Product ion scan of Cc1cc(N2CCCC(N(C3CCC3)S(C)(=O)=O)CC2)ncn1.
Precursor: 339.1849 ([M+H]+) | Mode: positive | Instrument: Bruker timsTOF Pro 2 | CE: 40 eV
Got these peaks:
major [30-100%]: m/z 190.134 [C11H16N3+]
moderate [5-30%]: m/z 122.072 [C6H8N3+]	123.079	136.087 [C7H10N3+]	137.095	150.103 [C8H12N3+]	151.110	162.103 [C9H12N3+]	163.110	231.161 [C13H19N4+]	232.168	339.185 [C16H27N4O2S+]
minor [0-5%]: m/z 109.064	110.071 [C5H8N3+]	176.119 [C10H14N3+]	189.119	203.129 [C11H15N4+]	204.141 [C10H22NOS+]	217.145 [C12H17N4+]
